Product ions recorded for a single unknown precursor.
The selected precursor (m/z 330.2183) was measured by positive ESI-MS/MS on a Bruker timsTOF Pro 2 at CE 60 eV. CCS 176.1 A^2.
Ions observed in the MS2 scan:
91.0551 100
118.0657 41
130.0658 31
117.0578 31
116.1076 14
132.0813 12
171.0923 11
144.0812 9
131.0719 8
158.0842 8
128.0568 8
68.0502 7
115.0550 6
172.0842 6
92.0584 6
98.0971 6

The [M+H]+ assignment implies a neutral mass of 330.2183 - 1.0073 = 329.2110 Da.
Candidate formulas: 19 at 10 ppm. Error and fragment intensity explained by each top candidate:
C19H27N3O2 +2.1 ppm, 93%
C12H24FN9O +6.8 ppm, 75%
C14H25F2N7 -8.9 ppm, 70%
The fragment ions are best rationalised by C19H27N3O2 (delta +2.1 ppm, RDBE 8).
Interpreting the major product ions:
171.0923 C11H11N2+, loss of C8H17NO2
132.0813 C9H10N+, loss of C10H18N2O2
130.0658 C9H8N+, loss of C10H20N2O2
118.0657 C8H8N+, loss of C11H20N2O2
117.0578 C8H7N+, loss of C11H21N2O2
116.1076 C6H14NO+, loss of C13H14N2O
91.0551 C7H7+, loss of C12H21N3O2; benzyl/tropylium
For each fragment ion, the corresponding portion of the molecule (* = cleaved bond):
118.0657 *CNc1ccccc1C*
117.0578 *CNc1ccccc1C*
116.1076 *N1CCC(CO)CC1
91.0551 *Cc1ccccc1*
The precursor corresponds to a C19H27N3O2 species with structure Cc1noc(C)c1CNc1ccccc1CN1CCC(CO)CC1.
